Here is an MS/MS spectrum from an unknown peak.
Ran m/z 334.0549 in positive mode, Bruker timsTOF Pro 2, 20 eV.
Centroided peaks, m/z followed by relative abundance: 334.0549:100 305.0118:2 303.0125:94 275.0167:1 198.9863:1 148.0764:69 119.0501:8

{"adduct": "[M+H]+", "formula": "C15H16BrN3O", "smiles": "N(C)C(=O)c1cccc(CNc2ncc(C)cc2Br)c1"}
